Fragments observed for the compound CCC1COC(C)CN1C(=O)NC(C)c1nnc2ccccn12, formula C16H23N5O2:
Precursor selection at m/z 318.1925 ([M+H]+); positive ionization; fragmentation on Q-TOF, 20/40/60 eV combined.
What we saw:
strong (>30%): 146.072 [C8H8N3+] 189.078 [C9H9N4O+]
medium (5-30%): 93.045 [C5H5N2+] 120.056 [C6H6N3+] 130.123 [C7H16NO+] 318.193 [C16H24N5O2+]
weak (<5%): 84.045 [C4H6NO+]
Ion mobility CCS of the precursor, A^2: 178.4
